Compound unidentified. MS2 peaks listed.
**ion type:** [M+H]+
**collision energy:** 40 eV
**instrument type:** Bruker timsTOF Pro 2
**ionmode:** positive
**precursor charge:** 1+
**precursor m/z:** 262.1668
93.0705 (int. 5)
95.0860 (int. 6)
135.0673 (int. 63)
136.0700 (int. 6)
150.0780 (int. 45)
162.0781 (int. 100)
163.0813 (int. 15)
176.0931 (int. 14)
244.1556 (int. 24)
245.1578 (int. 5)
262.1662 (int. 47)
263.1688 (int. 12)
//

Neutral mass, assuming [M+H]+: 262.1668 - 1.0073 = 261.1595 Da.
Of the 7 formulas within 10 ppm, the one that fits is C13H19N5O (+2.2 ppm, RDBE 7).
Fragment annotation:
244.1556 C13H18N5+, loss of water (H2O)
176.0931 C8H10N5+, loss of C5H10O
162.0781 C7H8N5+, loss of C6H12O
150.0780 C6H8N5+, loss of C7H12O
135.0673 C6H7N4+, loss of C7H13NO
95.0860 C7H11+, loss of C6H9N5O
93.0705 C7H9+, loss of C6H11N5O
Fragment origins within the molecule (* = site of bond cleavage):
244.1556 *C1CCCCC1CNc1ccc2nnc(C)n2n1
176.0931 *C(*)CNc1ccc2nnc(C)n2n1
162.0781 *CNc1ccc2nnc(C)n2n1
150.0780 *Nc1ccc2nnc(C)n2n1
Correct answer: Cc1nnc2ccc(NCC3CCCCC3O)nn12 with formula C13H19N5O
